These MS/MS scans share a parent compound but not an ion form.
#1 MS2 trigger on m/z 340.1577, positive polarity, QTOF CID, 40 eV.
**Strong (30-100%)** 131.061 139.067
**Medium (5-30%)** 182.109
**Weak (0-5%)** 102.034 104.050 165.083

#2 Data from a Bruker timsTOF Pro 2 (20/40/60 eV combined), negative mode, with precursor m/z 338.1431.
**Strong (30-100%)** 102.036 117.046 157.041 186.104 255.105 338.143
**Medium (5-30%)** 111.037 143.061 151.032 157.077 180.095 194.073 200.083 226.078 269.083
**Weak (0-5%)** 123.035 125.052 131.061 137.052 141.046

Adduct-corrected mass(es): 339.1504 from 340.1577 as [M+H]+, 339.1504 from 338.1431 as [M-H]-.
Which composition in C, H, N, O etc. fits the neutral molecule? C18H18FN5O. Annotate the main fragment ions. from the [M-H]- precursor, 255.105 C14H12FN4-; 186.104 C11H12N3-; 157.077 C10H9N2-; 157.041 C9H5N2O-; 117.046 C7H5N2-. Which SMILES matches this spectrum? N#Cc1ccc(NCC(=O)N2CCN(c3ccc(F)cn3)CC2)cc1.
